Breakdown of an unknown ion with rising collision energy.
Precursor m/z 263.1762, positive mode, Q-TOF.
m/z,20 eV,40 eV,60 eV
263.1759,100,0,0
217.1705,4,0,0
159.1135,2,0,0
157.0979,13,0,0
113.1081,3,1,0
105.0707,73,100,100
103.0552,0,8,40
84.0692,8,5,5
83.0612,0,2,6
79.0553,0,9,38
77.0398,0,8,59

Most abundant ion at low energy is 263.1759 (C15H23N2O2+); at high energy it is 105.0707 (C8H9+).
{"adduct": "[M+H]+", "formula": "C15H22N2O2", "smiles": "Cc1ccccc1CN1CCN(C(C)C(=O)O)CC1"}
